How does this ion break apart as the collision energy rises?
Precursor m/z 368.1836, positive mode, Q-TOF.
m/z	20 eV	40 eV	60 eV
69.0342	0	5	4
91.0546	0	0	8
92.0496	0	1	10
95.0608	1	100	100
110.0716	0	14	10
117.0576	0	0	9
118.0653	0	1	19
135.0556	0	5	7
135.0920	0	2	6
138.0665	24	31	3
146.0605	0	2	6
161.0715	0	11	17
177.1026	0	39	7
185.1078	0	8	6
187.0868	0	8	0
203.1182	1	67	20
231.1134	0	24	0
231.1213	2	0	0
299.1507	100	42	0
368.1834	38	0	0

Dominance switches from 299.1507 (C16H19N4O2+) to 95.0608 (C5H7N2+) across the collision energy range.
Adduct: [M+H]+
Fragments: 299.1507 C16H19N4O2+, 231.1134 C13H15N2O2+, 203.1182 C12H15N2O+, 177.1026 C10H13N2O+, 161.0715 C9H9N2O+, 138.0665 C6H8N3O+, 118.0653 C8H8N+, 110.0716 C5H8N3+
Formula: C18H21N7O2
Smiles: n1(C(C)C(=O)Nc2cccc(NC(=O)CCCn3cncn3)c2)cccn1
